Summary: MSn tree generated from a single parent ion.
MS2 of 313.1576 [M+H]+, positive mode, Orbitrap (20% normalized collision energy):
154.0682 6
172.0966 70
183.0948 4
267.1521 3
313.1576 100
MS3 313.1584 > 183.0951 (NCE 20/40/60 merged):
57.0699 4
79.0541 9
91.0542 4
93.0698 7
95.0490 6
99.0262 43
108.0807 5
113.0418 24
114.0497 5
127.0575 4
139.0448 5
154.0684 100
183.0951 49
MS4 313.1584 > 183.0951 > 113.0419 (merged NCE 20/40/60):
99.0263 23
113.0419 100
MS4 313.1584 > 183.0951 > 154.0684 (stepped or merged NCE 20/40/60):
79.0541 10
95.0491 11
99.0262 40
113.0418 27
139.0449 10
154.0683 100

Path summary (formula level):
C15H25N2O3S+ -(C6H10O3)-> C9H15N2S+ -(CH3N)-> C8H12NS+
Q: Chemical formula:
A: C15H24N2O3S
Q: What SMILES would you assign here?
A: COC1(C(=O)O)CCN(Cc2nc(C(C)(C)C)cs2)CC1
